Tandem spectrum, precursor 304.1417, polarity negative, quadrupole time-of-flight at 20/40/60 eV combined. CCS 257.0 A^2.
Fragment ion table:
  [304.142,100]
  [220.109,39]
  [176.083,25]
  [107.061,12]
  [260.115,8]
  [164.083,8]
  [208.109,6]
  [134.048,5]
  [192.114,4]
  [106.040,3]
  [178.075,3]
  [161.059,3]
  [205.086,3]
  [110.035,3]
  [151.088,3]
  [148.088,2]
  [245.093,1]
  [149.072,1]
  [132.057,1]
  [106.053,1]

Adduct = [M-H]-
Formula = C14H19N5O3
Smiles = Cc1noc(CN(C)C(=O)c2n[nH]c3c2CC(C)OC3C)n1
